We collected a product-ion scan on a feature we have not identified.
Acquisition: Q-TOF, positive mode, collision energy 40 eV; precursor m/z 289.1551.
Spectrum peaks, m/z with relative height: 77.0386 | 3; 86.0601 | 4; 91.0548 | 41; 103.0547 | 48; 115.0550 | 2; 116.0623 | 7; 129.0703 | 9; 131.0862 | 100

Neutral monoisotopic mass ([M+H]+): 289.1551 - 1.0073 = 288.1478 Da
Accurate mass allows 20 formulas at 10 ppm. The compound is C16H20N2O3 (+1.5 ppm, 8 rings plus double bonds).
Which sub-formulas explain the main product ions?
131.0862 C10H11+, loss of C6H10N2O3
129.0703 C10H9+, loss of C6H12N2O3
116.0623 C9H8+, loss of C7H13N2O3
103.0547 C8H7+, loss of C8H14N2O3
91.0548 C7H7+, loss of C9H14N2O3
86.0601 C4H8NO+, loss of C12H13NO2
Suggested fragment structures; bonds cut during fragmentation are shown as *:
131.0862 *C1(c2ccccc2)CCC1
129.0703 *C1(c2ccccc2)CCC1
86.0601 *C1CN(*)CCO1
Compound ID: 4-(1-phenylcyclobutanecarbonyl)morpholine-2-carboxamide; molecular formula C16H20N2O3; SMILES NC(=O)C1CN(C(=O)C2(c3ccccc3)CCC2)CCO1
Can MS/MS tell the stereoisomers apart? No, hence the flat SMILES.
